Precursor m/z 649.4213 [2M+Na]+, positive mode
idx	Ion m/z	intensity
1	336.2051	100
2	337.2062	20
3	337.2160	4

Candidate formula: C19H27N3O. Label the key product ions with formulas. 336.2051 C19H27N3NaO+. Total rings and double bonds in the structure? 8. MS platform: Bruker timsTOF Pro 2. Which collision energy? 20 eV. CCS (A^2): 251.6.
